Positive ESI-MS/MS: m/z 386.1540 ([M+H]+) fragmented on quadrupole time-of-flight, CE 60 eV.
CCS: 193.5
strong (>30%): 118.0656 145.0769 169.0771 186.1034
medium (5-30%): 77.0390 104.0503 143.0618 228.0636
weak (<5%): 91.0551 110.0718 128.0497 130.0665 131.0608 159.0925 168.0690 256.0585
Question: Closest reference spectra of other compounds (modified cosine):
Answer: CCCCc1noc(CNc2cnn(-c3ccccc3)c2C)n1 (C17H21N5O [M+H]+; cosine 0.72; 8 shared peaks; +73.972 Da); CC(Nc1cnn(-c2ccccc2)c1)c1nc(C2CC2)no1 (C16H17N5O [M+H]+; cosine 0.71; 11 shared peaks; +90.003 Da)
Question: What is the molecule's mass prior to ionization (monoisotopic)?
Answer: 385.1460
Question: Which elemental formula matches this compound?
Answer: C20H23N3O3S
Question: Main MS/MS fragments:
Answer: 186.1034 C11H12N3+; 169.0771 C11H9N2+; 77.0390 C6H5+
Question: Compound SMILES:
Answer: c1cccc(-n2nc(C)c(NS(=O)(=O)c3cc(C)c(OC)cc3C)c2C)c1
